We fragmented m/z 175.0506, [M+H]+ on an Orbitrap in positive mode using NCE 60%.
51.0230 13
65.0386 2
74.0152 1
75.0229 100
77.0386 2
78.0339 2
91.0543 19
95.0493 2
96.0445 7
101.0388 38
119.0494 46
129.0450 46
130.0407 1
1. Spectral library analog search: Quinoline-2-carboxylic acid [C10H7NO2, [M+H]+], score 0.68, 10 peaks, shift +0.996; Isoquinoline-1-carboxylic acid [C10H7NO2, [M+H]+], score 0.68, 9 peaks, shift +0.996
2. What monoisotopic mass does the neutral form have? 174.0429
3. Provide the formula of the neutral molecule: C9H6N2O2
4. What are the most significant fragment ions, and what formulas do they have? 129.0450 C8H5N2+
5. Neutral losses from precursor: CH2O2 (formic acid (or H2O + CO)) to 129.0450
6. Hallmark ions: 77.0386 = phenyl
7. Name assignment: cinnoline-3-carboxylic acid
8. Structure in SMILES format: O=C(O)c1cc2ccccc2nn1
